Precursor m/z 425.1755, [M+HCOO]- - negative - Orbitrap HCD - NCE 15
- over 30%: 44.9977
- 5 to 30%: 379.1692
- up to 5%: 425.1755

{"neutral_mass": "380.1770", "formula": "C19H28N2O4S", "fragments": "379.1692 C19H27N2O4S-", "groups": "sulfone, urea, benzene ring, piperidine", "smiles": "CS(=O)(=O)c1ccc(CNC(=O)N2CCC(C3CCOCC3)CC2)cc1"}
